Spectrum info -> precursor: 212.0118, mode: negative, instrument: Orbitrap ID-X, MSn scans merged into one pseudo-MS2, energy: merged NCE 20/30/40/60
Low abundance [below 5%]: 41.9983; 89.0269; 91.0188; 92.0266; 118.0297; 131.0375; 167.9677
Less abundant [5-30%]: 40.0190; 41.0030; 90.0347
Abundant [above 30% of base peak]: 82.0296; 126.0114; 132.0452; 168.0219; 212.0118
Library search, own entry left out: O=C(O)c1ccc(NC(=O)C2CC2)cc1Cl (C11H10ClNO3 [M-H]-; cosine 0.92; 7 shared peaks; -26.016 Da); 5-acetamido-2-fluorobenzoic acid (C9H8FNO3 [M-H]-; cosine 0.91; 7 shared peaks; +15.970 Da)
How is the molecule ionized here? [M-H]-
What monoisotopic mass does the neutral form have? 213.0193
Formulas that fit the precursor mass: C8H8NO4P (-0.1 ppm), C9H8ClNO3 (-0.9 ppm), C5H6F3N3OS (+3.3 ppm); 6 CHNOPSFCl formulas within 5 ppm
Identify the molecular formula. C9H8ClNO3
Neutral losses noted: CO2 (carbon dioxide) to 168.0219
Predicted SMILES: CC(=O)Nc1ccc(C(=O)O)c(Cl)c1
